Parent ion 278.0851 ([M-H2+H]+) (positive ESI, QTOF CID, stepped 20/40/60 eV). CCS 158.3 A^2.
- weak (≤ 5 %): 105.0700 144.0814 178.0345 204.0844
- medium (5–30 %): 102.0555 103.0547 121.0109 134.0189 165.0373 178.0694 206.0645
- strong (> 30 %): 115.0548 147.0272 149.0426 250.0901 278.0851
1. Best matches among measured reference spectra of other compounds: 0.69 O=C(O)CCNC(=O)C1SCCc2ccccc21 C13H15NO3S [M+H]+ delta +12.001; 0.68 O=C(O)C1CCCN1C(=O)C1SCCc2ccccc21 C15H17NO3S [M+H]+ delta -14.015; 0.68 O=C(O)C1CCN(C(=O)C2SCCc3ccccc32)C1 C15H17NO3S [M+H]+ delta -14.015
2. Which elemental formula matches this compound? C14H17NO3S
3. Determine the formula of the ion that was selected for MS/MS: C14H16NO3S+
4. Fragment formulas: 250.0901 C13H16NO2S+; 206.0645 C11H12NOS+; 149.0426 C9H9S+; 147.0272 C9H7S+; 115.0548 C9H7+
5. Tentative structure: CC(C(=O)O)N(C)C(=O)C1SCCc2ccccc21
